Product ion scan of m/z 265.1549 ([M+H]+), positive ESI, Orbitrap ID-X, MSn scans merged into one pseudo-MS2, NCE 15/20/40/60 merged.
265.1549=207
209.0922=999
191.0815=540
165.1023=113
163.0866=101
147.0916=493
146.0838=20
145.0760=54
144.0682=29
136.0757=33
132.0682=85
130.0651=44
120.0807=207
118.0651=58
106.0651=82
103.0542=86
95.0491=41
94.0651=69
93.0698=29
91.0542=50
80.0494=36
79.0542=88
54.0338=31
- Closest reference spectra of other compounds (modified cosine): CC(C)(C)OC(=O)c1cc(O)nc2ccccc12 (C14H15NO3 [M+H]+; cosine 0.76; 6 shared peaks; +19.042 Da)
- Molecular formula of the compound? C14H20N2O3
- Which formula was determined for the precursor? C14H21N2O3+
- Which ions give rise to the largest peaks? 209.0922 C10H13N2O3+; 191.0815 C10H11N2O2+; 165.1023 C9H13N2O+; 147.0916 C9H11N2+; 120.0807 C8H10N+
- Substructures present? alcohol, carbamate, pyridine
- Enter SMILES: CC(C)(C)OC(=O)N1CCc2nc(CO)ccc2C1
